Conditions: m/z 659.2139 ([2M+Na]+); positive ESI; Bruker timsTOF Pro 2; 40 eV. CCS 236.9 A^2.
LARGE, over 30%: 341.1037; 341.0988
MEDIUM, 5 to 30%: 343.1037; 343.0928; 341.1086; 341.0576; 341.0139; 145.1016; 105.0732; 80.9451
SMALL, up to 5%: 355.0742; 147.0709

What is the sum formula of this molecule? C17H19ClN2O2. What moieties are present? amide; benzene ring; aryl chloride. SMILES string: C(NC(=O)Cc1c(C)noc1Cl)(c1ccccc1C)C1CC1.
